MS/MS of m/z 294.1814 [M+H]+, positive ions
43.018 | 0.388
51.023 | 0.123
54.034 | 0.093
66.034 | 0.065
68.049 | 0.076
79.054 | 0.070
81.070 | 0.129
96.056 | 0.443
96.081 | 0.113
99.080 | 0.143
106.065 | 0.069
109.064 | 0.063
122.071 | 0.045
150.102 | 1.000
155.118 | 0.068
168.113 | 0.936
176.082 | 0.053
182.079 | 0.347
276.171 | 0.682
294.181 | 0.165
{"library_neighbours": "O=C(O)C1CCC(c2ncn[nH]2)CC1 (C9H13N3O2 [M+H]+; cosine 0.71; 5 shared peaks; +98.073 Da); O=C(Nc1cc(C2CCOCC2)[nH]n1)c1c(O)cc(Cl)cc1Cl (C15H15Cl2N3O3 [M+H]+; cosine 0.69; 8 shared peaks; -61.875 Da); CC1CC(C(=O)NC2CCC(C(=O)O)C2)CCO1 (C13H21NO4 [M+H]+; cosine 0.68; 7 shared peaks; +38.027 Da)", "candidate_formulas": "C15H23N3O3 (+0.6 ppm), C13H25F2N3S (+1.4 ppm), C8H23N9OS (-1.7 ppm), C10H24ClN7O (+3.5 ppm), C9H24N7O2P (+4.1 ppm); 6 CHNOPSFCl formulas within 5 ppm", "formula": "C15H23N3O3", "fragments": "276.171 C15H22N3O2+, 168.113 C8H14N3O+, 150.102 C8H12N3+, 96.056 C4H6N3+, 43.018 C2H3O+", "name": "3,5-dimethyl-N-[5-(oxan-3-yl)-1H-pyrazol-3-yl]oxolane-2-carboxamide", "smiles": "CC1CC(C)C(C(=O)Nc2cc(C3CCCOC3)[nH]n2)O1", "instrument": "Orbitrap ID-X, MSn scans merged into one pseudo-MS2", "collision_energy": "merged NCE 20/30/40/60"}
